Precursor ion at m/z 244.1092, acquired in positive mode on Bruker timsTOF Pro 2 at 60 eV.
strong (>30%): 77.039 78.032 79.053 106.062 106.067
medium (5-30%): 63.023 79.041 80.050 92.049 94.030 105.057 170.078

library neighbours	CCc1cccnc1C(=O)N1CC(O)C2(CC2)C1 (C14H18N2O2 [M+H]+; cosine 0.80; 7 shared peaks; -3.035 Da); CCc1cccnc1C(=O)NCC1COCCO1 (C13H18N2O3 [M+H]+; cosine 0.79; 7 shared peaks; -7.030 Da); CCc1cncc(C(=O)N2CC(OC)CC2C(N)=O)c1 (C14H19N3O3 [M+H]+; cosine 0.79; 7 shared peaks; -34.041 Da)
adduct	[M+H]+
neutral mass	243.1008
formula	C13H13N3O2
fragments	106.067 C7H8N+; 78.032 C5H4N+; 77.039 C6H5+
smiles	O=C(NC1CCCc2occc21)c1cnccn1
